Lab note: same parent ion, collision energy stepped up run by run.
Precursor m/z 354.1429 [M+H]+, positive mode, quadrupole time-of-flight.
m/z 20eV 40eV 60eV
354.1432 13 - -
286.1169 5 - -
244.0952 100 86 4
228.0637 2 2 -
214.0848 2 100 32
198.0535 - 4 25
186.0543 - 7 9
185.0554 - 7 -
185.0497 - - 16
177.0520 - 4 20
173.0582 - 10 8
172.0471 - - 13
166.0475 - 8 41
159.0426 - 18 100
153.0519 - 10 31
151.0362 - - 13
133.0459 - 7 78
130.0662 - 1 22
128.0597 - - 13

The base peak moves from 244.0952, C12H13F3NO+, at the lowest energy to 159.0426, C8H6F3+, at the highest.
fragments	244.0952 C12H13F3NO+, 214.0848 C11H11F3N+, 198.0535 C10H7F3N+, 177.0520 C8H8F3O+, 159.0426 C8H6F3+
formula	C17H18F3N3O2
smiles	FC(F)(F)c1cccc(C2CN(Cc3noc(C4CC4)n3)CCO2)c1
